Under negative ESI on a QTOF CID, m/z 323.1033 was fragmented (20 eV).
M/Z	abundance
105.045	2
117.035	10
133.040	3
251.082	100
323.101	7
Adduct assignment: [M-H]-. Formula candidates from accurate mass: C18H16N2O4 (-1.3 ppm), C8H20ClF3N6S (-1.5 ppm), C10H20F4N2O3S (-7.7 ppm), C14H26ClO2PS (+8.1 ppm); 64 CHNOPSFCl formulas within 10 ppm. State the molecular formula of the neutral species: C18H16N2O4. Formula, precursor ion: C18H15N2O4-. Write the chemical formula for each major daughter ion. 251.082 C15H11N2O2-; 117.035 C8H5O-. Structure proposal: O=C(O)CCN(Cc1cccnc1)C(=O)c1coc2ccccc12. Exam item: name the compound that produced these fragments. 3-[1-(1-benzofuran-3-yl)-N-[(pyridin-3-yl)methyl]formamido]propanoic acid.
